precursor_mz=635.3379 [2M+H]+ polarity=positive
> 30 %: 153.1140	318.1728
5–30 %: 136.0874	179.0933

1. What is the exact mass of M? 317.1652
2. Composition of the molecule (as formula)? C16H20FN5O
3. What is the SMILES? O=C(NCCc1cccc(F)c1)NCc1nnc2n1CCCC2
4. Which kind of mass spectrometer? Bruker timsTOF Pro 2
5. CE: 20/40/60 eV combined
6. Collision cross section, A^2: 238.8
